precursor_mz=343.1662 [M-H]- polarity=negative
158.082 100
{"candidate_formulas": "C19H24N2O4 (-0.4 ppm), C17H23F3N2O2 (+6.7 ppm), C11H25FN4O7 (+8.0 ppm); 52 CHNOPSFCl formulas within 10 ppm", "formula": "C19H24N2O4", "fragments": "158.082 C7H12NO3-", "smiles": "CCn1cc(CC(=O)N(CC(=O)O)C2CCOCC2)c2ccccc21", "instrument": "Bruker timsTOF Pro 2", "collision_energy": "40 eV", "ccs": "186.2"}
